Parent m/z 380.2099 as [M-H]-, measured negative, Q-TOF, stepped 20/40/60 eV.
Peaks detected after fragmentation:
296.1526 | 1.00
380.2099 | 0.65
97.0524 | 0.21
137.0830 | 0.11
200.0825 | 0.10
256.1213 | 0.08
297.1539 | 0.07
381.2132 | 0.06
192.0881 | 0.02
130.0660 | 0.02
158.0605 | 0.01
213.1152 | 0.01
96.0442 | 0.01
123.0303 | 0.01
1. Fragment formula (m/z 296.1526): C16H18N5O-
2. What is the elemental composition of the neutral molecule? C21H27N5O2
3. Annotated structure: Cc1nnc(NC(=O)C2Cc3ccccc3CN2C(=O)CC(C)C)n1C1CC1
